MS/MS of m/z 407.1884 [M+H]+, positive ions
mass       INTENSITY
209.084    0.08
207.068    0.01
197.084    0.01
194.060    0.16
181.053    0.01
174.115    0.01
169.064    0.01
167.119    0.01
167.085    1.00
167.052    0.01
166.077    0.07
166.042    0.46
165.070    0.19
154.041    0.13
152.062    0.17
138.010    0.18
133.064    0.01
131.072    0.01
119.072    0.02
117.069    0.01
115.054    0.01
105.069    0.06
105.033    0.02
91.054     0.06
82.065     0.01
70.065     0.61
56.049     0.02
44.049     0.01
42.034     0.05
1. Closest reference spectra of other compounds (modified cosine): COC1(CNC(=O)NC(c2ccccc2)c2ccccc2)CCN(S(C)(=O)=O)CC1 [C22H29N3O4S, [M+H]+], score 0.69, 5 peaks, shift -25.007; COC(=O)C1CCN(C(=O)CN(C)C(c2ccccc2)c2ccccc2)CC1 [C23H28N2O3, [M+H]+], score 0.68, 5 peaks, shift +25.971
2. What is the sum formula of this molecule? C25H27ClN2O
3. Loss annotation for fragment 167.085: C12H17ClN2O
4. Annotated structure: N1(c2cccc(Cl)c2)CCN(CC(O)C(c2ccccc2)c2ccccc2)CC1
5. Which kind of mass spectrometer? Orbitrap ID-X
6. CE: NCE 60
